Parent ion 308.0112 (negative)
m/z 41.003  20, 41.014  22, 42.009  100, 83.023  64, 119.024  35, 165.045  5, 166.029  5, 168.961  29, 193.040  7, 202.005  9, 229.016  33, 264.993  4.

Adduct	[M-H]-
Formula	C12H9Cl2N5O
Fragments	83.023 CHN5-
Rdbe	10
Smiles	Clc1ccc(Cl)c(-c2ccc(CNc3nn[nH]n3)o2)c1
Instrument	Orbitrap ID-X
Collision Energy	NCE 60%
